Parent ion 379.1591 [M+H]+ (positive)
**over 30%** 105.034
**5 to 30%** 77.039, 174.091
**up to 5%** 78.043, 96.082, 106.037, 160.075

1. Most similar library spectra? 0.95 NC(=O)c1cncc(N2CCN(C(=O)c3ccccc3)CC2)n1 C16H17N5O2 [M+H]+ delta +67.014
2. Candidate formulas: C21H22N4OS (+1.0 ppm), C19H27N2O2PS (-3.3 ppm), C13H26F3N2O5P (-3.5 ppm), C15H25Cl2FN6 (+4.4 ppm); 108 CHNOPSFCl formulas within 10 ppm
3. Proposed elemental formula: C21H22N4OS
4. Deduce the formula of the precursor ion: C21H23N4OS+
5. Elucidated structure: O=C(NC1CCN(Cc2nnc(-c3ccccc3)s2)CC1)c1ccccc1
6. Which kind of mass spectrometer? Bruker timsTOF Pro 2
7. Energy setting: 60 eV
8. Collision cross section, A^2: 269.4
